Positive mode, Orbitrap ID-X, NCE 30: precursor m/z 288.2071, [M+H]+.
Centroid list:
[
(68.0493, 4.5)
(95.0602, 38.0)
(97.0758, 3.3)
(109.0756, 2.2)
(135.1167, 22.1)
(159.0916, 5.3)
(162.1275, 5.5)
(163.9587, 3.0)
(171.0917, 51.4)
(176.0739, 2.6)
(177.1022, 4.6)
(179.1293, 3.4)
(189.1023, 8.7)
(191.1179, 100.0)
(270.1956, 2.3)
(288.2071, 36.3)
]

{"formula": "C17H25N3O", "smiles": "OC1CC2CN(CC3CCCC3)Cc3cccnc3N2C1"}
